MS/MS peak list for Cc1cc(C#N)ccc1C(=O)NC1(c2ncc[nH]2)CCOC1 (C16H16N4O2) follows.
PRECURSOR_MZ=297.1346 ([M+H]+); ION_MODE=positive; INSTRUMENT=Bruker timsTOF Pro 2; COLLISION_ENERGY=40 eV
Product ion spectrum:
```
109.0764 <100>
137.0713 <97>
144.0450 <88>
116.0499 <59>
108.0685 <21>
119.0609 <21>
109.0401 <18>
107.0608 <17>
95.0608 <15>
81.0452 <13>
89.0391 <9>
161.0712 <8>
118.0655 <6>
78.0343 <4>
69.0455 <4>
93.0452 <3>
```
